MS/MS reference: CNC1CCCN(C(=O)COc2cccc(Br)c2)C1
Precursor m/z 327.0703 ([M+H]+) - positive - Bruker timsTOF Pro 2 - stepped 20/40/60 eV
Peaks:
68.050 / 2.5 | 77.039 / 3.8 | 78.047 / 7.1 | 82.066 / 7.4 | 83.073 / 5.7 | 84.081 / 13.5 | 96.081 / 9.4 | 97.089 / 5.5 | 106.041 / 2.2 | 125.084 / 9.9 | 154.949 / 54.0 | 156.965 / 10.1 | 182.956 / 3.5 | 184.960 / 41.2 | 241.982 / 5.3 | 268.034 / 31.9 | 296.029 / 91.8 | 327.071 / 100.0
CCS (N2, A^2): 158.1
